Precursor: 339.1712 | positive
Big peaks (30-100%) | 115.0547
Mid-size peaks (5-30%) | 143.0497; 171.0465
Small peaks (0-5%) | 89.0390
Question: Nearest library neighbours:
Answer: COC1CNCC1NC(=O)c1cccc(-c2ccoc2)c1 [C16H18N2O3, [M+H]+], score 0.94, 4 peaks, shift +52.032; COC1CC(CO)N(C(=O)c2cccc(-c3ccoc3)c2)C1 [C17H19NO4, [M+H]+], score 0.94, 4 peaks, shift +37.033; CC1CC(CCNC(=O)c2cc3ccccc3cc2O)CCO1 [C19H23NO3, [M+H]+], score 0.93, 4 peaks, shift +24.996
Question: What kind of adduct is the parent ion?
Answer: [M+H]+
Question: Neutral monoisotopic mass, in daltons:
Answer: 338.1630
Question: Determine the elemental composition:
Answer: C20H22N2O3
Question: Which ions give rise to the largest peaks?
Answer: 171.0465 C11H7O2+; 143.0497 C10H7O+; 115.0547 C9H7+; 89.0390 C7H5+
Question: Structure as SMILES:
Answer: O=C(c1cccc(-c2ccoc2)c1)N1CCC(N2CCCC2=O)CC1
Question: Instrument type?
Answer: Bruker timsTOF Pro 2
Question: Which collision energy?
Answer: 60 eV
Question: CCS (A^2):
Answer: 182.9
